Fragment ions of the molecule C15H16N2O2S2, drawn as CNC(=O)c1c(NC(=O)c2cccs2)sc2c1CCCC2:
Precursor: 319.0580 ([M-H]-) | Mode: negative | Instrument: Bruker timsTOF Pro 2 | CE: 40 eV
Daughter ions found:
strong (>30%): 82.9962 [C4H3S-] 150.0019 [C7H4NOS-] 176.0412 [C9H8N2S-] 178.0333 [C9H8NOS-] 207.0237 [C9H7N2O2S-] 235.0552 [C11H11N2O2S-]
medium (5-30%): 140.0175 [C6H6NOS-] 163.0332 [C8H7N2S-] 191.0645 [C10H11N2S-]
weak (<5%): 148.0096 [C7H4N2S-] 150.0380 [C8H8NS-] 275.0325 [C13H11N2OS2-] 301.0477 [C15H13N2OS2-] 319.0585 [C15H15N2O2S2-]
